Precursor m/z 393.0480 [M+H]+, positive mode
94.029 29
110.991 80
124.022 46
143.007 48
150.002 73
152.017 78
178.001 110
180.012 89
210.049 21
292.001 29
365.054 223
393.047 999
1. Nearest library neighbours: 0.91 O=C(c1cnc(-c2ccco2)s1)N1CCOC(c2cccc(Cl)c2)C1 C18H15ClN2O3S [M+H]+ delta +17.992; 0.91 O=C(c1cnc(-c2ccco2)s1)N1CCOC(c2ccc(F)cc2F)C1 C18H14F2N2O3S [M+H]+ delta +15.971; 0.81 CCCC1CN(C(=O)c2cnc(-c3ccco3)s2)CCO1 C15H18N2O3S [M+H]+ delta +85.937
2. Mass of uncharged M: 392.0398
3. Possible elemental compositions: C7H17Cl2F3N6O3S (-1.2 ppm), C18H14ClFN2O3S (+2.4 ppm), C9H15F6N2O4PS (+3.3 ppm); 232 CHNOPSFCl formulas within 10 ppm
4. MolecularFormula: C18H14ClFN2O3S
5. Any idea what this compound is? 2-(2-chloro-4-fluorophenyl)-4-[2-(furan-2-yl)-1,3-thiazole-5-carbonyl]morpholine
6. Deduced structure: O=C(c1cnc(-c2ccco2)s1)N1CCOC(c2ccc(F)cc2Cl)C1
7. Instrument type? Bruker timsTOF Pro 2
8. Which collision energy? 40 eV
9. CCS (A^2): 188.1
